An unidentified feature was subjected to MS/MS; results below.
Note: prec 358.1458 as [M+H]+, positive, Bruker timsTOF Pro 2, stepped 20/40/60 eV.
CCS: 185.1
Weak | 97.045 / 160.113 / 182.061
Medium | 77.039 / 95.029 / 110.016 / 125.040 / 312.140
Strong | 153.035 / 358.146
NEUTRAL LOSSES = CH2O2 (formic acid (or H2O + CO)) to 312.140
FORMULA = C20H20FNO4
RDBE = 11
SMILES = COc1cccc(C(=O)N2CCC(C(=O)O)(c3ccccc3)CC2)c1F
